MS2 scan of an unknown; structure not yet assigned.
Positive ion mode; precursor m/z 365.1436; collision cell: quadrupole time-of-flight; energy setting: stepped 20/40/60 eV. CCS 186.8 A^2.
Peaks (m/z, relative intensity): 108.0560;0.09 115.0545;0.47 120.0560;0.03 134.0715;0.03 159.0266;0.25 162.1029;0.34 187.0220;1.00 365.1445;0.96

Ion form [M+H]+; neutral M computed as 365.1436 - 1.0073 = 364.1363.
Exam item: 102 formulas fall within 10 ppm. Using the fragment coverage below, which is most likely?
C15H23F2N2O4P -0.1 ppm, 100%
C14H19F3N4O4 +1.3 ppm, 100%
C20H20N4OS +1.5 ppm, 100%
C12H16N10O4 +2.0 ppm, 100%
C10H21N8O5P -2.6 ppm, 100%
Fragment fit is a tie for C20H20N4OS and C12H16N10O4. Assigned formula C20H20N4OS (+1.5 ppm, RDBE 13).
Peak-by-peak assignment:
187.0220 C11H7OS+, loss of C9H14N4
162.1029 C9H12N3+, loss of C11H9NOS
159.0266 C10H7S+, loss of C10H14N4O
108.0560 C5H6N3+, loss of C15H15NOS
Bond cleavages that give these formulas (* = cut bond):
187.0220 *C(=O)c1cscc1-c1ccccc1
162.1029 *CC1CCCN1c1cccnn1
159.0266 *c1cscc1-c1ccccc1
108.0560 *CN(*)c1cccnn1
Solution: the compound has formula C20H20N4OS and SMILES c1(-c2cscc2C(=O)NCC2CCCN2c2cccnn2)ccccc1.
